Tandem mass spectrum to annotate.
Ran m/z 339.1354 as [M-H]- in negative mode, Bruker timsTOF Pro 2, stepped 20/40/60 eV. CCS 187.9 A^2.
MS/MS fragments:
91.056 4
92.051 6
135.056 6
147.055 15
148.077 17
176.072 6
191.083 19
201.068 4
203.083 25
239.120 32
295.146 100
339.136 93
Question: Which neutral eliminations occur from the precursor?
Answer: CO2 (carbon dioxide) to 295.146
Question: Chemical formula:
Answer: C19H20N2O4
Question: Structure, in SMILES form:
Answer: CCC(=O)Nc1cccc(C(=O)NC(Cc2ccccc2)C(=O)O)c1
